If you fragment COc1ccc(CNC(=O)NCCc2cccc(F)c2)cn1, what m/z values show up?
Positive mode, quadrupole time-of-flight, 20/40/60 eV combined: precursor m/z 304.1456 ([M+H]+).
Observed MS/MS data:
m/z          相対強度 [%]     帰属
--------------------------------------
78.0340      4            C5H4N+
90.0339      2            C6H4N+
105.0450     8            C6H5N2+
106.0291     4            C6H4NO+
108.0447     20           C6H6NO+
110.0603     4            C6H8NO+
122.0607     12
133.0403     19
139.0873     4
150.0429     6            C7H6N2O2+
165.0666     100          C8H9N2O2+
304.1465     81           C16H19FN3O2+
